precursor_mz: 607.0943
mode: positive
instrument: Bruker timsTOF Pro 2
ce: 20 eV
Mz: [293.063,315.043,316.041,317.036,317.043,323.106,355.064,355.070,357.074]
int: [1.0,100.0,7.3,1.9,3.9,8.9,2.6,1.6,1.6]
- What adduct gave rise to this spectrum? [2M+Na]+
- Enter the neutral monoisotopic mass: 292.0518
- Determine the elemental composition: C13H12N2O4S
